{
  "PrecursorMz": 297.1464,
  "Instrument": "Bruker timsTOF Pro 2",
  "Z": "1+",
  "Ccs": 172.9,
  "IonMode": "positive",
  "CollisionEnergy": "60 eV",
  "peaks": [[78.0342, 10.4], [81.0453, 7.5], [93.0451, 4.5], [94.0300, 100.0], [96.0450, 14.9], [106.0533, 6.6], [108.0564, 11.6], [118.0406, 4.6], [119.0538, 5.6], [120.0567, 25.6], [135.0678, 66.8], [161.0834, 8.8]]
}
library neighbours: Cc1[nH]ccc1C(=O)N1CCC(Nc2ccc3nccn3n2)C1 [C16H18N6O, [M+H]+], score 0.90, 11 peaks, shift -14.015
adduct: [M+H]+
formula: C15H16N6O
precursor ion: C15H17N6O+
groups: amide; pyrrolidine; imidazole
smiles: O=C(c1cc[nH]c1)N1CCC(Nc2ccc3nccn3n2)C1
